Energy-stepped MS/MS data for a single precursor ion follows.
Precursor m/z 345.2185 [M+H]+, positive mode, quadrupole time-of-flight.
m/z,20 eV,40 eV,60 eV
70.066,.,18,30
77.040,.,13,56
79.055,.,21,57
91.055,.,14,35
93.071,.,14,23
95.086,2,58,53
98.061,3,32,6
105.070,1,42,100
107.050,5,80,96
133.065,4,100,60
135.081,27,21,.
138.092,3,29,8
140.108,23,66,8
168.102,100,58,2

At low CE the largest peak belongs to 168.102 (C9H14NO2+); by high CE, 105.070 (C8H9+) is largest.
1. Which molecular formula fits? C20H28N2O3
2. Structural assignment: O1CCC(C2CCN(C(=O)NC3CC3c3ccc(OCC)cc3)C2)C1
